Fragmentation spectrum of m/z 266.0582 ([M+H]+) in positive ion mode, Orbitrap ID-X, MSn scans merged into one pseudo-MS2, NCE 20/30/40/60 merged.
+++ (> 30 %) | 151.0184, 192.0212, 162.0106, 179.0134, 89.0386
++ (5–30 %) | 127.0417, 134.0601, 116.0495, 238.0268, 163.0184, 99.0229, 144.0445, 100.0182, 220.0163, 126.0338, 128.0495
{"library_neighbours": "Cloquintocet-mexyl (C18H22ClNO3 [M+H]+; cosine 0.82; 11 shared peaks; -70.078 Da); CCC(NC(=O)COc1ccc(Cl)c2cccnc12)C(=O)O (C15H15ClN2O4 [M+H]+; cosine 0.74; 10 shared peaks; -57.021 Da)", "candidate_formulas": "C6H11F4N3O2S (+0.4 ppm), C13H12ClNO3 (+1.3 ppm), C14H7F4N (-2.0 ppm); 18 CHNOPSFCl formulas within 5 ppm", "formula": "C13H12ClNO3", "smiles": "CCOC(=O)COc1ccc(Cl)c2cccnc12"}
